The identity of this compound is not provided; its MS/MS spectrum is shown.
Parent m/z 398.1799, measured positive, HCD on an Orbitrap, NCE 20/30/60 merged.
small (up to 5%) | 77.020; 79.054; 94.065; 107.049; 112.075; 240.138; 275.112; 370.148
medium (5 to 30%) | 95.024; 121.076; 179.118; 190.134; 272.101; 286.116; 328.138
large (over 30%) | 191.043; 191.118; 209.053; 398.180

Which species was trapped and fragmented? [M+H]+
Chemical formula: C18H22F3N5O2
Groups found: amide, pyrrolidine, pyrazole, trifluoromethyl
Inferred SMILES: c1(C23CCC2CCN3C(=O)c2ccn(CCC(F)(F)F)n2)nnc(C(C)C)o1
